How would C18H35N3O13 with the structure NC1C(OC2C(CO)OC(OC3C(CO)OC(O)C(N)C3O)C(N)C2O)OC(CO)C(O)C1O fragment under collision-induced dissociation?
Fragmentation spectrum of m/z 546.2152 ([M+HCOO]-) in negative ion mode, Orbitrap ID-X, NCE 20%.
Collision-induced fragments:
strong (>30%): 321.1292 [C12H21N2O8-] 262.0922 [C10H16NO7-] 178.0711 [C6H12NO5-] 176.0559 [C6H10NO5-] 160.0608 [C6H10NO4-] 100.0399 [C4H6NO2-]
medium (5-30%): 381.1497 [C14H25N2O10-] 303.1184 [C12H19N2O7-] 280.1043 220.0814 [C8H14NO6-] 142.0504 [C6H8NO3-] 119.0345 [C4H7O4-]
